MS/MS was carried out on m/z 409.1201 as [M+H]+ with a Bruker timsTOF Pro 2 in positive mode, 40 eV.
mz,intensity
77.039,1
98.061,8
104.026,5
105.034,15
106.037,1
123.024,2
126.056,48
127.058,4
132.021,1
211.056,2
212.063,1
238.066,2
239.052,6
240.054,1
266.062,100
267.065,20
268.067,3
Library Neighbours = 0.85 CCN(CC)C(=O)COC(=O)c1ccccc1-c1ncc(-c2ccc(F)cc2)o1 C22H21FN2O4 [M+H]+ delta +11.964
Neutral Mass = 408.1121
Candidate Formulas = C22H17FN2O5 (+1.7 ppm), C15H30Cl2O6S (-2.9 ppm), C20H25ClN2OS2 (+7.7 ppm), C13H21ClN6O7 (-7.8 ppm); 211 CHNOPSFCl formulas within 10 ppm
Formula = C22H17FN2O5
Fragments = 266.062 C16H9FNO2+, 105.034 C7H5O+, 104.026 C7H4O+, 98.061 C5H8NO+
Smiles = c1ccc(C(=O)OCCN2C(=O)CCC2=O)c(-c2ncc(-c3ccc(F)cc3)o2)c1
